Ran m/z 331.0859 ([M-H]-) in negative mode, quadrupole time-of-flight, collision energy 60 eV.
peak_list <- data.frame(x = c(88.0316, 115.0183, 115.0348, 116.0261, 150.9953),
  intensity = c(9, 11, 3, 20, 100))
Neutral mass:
332.0928
Give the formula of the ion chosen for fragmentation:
C17H16ClN2O3-
Fragment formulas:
150.9953 C8H4ClO-; 115.0183 C8H3O-; 88.0316 C7H4-
Fragment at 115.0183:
C8H3O-
Which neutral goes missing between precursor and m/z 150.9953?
C9H12N2O2
What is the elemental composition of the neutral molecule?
C17H17ClN2O3
Degree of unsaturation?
10
Key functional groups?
amide, lactam, benzene ring, furan, aryl chloride
Proposed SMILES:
O=C1CCC(NC(=O)c2c(Cl)oc3ccccc23)C(C2CC2)N1
